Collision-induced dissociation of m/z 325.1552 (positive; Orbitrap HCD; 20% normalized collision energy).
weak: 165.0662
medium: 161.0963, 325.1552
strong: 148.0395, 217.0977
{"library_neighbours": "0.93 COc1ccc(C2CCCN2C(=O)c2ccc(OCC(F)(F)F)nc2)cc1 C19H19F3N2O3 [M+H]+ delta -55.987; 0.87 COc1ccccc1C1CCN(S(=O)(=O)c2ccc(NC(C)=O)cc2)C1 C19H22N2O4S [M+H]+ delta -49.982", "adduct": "[M+H]+", "candidate_formulas": "C19H20N2O3 (+1.6 ppm), C17H25O4P (-3.5 ppm), C9H21FN8O2S (-4.0 ppm), C13H21N6O2P (+4.8 ppm); 21 CHNOPSFCl formulas within 5 ppm", "formula": "C19H20N2O3", "precursor_ion": "C19H21N2O3+", "smiles": "COc1ccccc1C1CCCN1C(=O)c1cccc(C(N)=O)c1"}
